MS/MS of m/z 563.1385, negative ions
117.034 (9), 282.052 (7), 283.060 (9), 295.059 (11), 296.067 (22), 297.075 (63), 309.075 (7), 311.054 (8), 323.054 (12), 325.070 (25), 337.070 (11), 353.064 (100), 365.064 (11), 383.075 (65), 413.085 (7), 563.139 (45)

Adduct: [M-H]-
Formula: C26H28O14
Precursor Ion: C26H27O14-
Fragments: 383.075 C20H15O8-; 365.064 C20H13O7-; 353.064 C19H13O7-; 325.070 C18H13O6-; 323.054 C18H11O6-; 297.075 C17H13O5-; 296.067 C17H12O5-; 295.059 C17H11O5-
Class: Flavonoids / Flavonoid glycosides
Name: Corymboside
Smiles: O=c1cc(-c2ccc(O)cc2)oc2c(C3OC(CO)C(O)C(O)C3O)c(O)c(C3OCC(O)C(O)C3O)c(O)c12
Reported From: Passiflora incarnata, Vicia faba, Vitex polygama, Trigonella foenum-graecum and others
Instrument: Orbitrap ID-X
Collision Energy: NCE 20/45/60 merged
